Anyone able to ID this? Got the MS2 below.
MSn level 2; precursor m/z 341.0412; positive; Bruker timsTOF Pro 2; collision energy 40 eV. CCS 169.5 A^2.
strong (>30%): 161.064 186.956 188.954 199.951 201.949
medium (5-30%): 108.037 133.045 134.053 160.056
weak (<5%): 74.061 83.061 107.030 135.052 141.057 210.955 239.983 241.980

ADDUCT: [M+H]+
FORMULA: C13H14BrFN4O
SMILES: C(C)(=O)N(C)Cc1cn(Cc2cc(Br)ccc2F)nn1
